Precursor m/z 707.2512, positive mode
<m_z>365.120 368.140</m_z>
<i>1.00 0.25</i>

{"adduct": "[2M+Na]+", "formula": "C15H17F3N4O2", "instrument": "Bruker timsTOF Pro 2", "collision_energy": "40 eV", "ccs": "252.1"}
